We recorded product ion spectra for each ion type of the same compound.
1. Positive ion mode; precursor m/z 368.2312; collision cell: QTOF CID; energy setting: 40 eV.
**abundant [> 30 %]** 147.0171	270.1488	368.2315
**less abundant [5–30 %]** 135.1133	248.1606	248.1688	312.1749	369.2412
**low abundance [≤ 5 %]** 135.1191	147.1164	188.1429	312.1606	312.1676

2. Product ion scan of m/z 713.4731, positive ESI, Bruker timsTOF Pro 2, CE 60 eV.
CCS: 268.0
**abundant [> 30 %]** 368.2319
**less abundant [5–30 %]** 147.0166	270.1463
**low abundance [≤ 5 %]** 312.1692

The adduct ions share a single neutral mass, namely 345.2420 from 368.2312 as [M+Na]+, 345.2419 from 713.4731 as [2M+Na]+.
formula: C20H31N3O2
fragments: from the [2M+Na]+ precursor, 368.2319 C20H31N3NaO2+; 312.1692 C16H23N3NaO2+; 147.0166 C5H4N2NaO2+
smiles: CN(C(=O)CCc1nc(C(C)(C)C)no1)C1C2CC3CC(C2)CC1C3
